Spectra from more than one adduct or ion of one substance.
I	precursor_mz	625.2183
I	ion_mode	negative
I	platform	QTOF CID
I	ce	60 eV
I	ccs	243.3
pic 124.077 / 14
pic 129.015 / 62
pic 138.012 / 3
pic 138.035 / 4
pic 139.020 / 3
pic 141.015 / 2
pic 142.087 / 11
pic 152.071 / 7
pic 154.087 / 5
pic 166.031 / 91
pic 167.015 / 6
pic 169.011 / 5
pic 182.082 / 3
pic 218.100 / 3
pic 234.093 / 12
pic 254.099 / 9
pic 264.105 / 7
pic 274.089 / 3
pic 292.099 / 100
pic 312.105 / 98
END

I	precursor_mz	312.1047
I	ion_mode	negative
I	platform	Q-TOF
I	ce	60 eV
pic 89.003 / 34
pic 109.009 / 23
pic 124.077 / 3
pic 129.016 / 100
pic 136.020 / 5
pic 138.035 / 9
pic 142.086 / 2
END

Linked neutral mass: 313.1128 from 625.2183 as [2M-H]-, 313.1120 from 312.1047 as [M-H]-
{"formula": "C15H17F2NO4", "fragments": "from the [M-H]- precursor, 136.020 C7H3FNO-; 129.016 C6H3F2O-; 124.077 C7H10NO-; 109.009 C6H2FO-; 89.003 C6HO-", "smiles": "O=C(COc1ccc(F)cc1F)NC1CCC(C(=O)O)CC1", "name": "4-[2-(2,4-difluorophenoxy)acetamido]cyclohexane-1-carboxylic acid"}
